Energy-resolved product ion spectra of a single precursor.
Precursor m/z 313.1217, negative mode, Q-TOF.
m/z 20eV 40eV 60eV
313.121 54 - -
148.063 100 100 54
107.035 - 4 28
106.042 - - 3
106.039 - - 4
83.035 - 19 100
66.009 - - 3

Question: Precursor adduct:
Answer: [M-H]-
Question: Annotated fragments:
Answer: 148.063 C6H6N5-
Question: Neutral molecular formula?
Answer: C15H15FN6O
Question: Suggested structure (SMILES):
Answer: c12ncnn1c(NCCNC(=O)c1cccc(F)c1)cc(C)n2
